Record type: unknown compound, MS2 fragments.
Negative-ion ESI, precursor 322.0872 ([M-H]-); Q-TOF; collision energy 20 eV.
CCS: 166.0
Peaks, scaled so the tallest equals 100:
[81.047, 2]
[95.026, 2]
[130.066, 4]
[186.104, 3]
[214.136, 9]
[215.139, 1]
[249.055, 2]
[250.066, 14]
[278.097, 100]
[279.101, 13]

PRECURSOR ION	C14H16N3O4S-
FORMULA	C14H17N3O4S
RDBE	8
SMILES	CCn1cc(S(=O)(=O)Nc2cccc(CC(=O)O)c2)nc1C
NAME	2-[3-(1-ethyl-2-methyl-1H-imidazole-4-sulfonamido)phenyl]acetic acid
